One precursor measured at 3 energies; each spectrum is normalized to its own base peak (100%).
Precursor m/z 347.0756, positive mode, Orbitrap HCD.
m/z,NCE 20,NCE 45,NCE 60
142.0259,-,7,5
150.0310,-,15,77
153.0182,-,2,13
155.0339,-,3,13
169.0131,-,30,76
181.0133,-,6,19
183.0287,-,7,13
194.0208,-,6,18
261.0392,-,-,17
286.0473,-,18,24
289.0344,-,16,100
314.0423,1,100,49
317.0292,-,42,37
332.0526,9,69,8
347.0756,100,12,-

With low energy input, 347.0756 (C17H15O8+) is the prominent product ion; with high energy input, 289.0344 (C14H9O7+) is.
1. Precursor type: [M+H]+
2. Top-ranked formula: C17H14O8
3. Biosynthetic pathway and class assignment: Shikimates and Phenylpropanoids; Flavonoids
4. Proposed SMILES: o1c(-c2c(O)ccc(O)c2OC)cc(=O)c2c(O)cc(O)c(OC)c12
5. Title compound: Ganhuangenin
